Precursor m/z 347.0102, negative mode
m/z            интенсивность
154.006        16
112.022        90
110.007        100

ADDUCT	[M-H]-
FORMULA	C13H14ClFN2O2S2
PRECURSOR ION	C13H13ClFN2O2S2-
GROUPS	sulfonamide; benzene ring; thiazole; aryl fluoride; aryl chloride
SMILES	Cc1cnc(CCNS(=O)(=O)Cc2cc(Cl)ccc2F)s1
NAME	1-(5-chloro-2-fluorophenyl)-N-[2-(5-methyl-1,3-thiazol-2-yl)ethyl]methanesulfonamide
INSTRUMENT	Bruker timsTOF Pro 2
COLLISION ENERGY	60 eV
CCS	183.8
